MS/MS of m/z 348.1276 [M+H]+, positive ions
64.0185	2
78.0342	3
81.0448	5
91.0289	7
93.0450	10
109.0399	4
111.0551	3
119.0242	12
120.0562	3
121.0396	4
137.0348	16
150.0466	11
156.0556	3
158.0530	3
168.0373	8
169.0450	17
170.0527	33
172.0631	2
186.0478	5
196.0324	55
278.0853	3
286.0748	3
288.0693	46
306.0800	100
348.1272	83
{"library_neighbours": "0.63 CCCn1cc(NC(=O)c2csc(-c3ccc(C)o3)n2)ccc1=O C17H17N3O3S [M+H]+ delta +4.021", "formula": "C16H15F2N5O2", "fragments": "306.0800 C13H10F2N5O2+; 288.0693 C13H8F2N5O+; 196.0324 C8H4F2N3O+; 170.0527 C7H6F2N3+; 137.0348 C6H5N2O2+", "smiles": "CC(C)Oc1ncccc1NC(=O)c1ccc2nnc(C(F)F)n2c1", "instrument": "Bruker timsTOF Pro 2", "collision_energy": "stepped 20/40/60 eV", "ccs": "183.6"}
